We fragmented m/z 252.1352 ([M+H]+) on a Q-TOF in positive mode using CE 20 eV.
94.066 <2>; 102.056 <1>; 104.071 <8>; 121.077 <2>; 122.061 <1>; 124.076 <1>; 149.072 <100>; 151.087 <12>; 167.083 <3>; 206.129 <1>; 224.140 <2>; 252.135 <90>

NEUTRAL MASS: 251.1270
CANDIDATE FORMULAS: C12H17N3O3 (+3.7 ppm), C10H19F2N3S (+4.6 ppm), C9H21N3O3S (-9.7 ppm); 9 CHNOPSFCl formulas within 10 ppm
FORMULA: C12H17N3O3
FRAGMENTS: 151.087 C8H11N2O+; 149.072 C8H9N2O+; 104.071 C4H10NO2+
SMILES: CC(C)c1ncncc1C(=O)N(C)C(C)C(=O)O
